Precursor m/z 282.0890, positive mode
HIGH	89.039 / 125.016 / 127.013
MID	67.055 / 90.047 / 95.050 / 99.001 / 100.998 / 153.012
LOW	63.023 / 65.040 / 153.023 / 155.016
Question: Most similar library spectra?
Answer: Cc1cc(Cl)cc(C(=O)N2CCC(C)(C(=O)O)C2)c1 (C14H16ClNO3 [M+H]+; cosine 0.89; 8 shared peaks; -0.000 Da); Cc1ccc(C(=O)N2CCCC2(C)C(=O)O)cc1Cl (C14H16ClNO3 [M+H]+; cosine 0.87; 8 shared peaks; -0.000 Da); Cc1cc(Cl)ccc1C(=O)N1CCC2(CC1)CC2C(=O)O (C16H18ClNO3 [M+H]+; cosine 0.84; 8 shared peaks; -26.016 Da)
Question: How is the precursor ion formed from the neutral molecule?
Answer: [M+H]+
Question: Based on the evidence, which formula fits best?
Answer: C14H16ClNO3
Question: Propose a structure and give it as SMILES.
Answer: Cc1cc(Cl)cc(C(=O)NC2CCCC2C(=O)O)c1
Question: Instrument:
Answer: Bruker timsTOF Pro 2
Question: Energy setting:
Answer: 60 eV
Question: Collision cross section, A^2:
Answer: 165.5
